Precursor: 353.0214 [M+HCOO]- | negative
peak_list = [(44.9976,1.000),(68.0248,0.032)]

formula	C13H10Cl2N4O
rdbe	10
smiles	Clc1ccc(Cl)c(-c2ccc(CNn3cnnc3)o2)c1
instrument	Orbitrap ID-X
collision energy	60% (normalized)
